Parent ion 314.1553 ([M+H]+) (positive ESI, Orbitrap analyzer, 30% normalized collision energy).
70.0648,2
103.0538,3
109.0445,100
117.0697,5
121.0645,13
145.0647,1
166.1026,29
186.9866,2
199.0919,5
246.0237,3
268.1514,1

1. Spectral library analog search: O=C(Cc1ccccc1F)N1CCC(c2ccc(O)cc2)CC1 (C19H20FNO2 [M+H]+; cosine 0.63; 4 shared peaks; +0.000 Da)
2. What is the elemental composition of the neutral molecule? C19H20FNO2
3. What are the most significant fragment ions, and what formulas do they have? 166.1026 C10H13FN+; 121.0645 C8H9O+; 117.0697 C9H9+; 109.0445 C7H6F+; 103.0538 C8H7+
4. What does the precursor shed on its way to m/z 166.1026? C9H8O2
5. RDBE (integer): 10
6. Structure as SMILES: O=C(C(CO)c1ccccc1)N(Cc1ccccc1F)C1CC1
